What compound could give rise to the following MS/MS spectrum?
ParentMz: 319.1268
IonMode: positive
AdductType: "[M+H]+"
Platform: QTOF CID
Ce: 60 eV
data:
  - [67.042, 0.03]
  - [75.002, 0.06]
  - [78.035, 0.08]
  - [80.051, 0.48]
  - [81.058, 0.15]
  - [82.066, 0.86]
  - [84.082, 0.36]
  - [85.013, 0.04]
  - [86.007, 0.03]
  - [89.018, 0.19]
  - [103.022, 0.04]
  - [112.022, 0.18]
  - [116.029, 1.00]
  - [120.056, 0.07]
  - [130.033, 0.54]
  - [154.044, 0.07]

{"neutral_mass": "318.1184", "fragments": "130.033 C5H8NOS+; 116.029 C3H6N3S+; 82.066 C5H8N+", "formula": "C12H22N4O2S2", "rdbe": "4", "smiles": "Cc1nsc(NC2CCN(S(=O)(=O)C(C)(C)C)CC2)n1", "name": "N-(3-methyl-1,2,4-thiadiazol-5-yl)-1-(2-methylpropane-2-sulfonyl)piperidin-4-amine"}
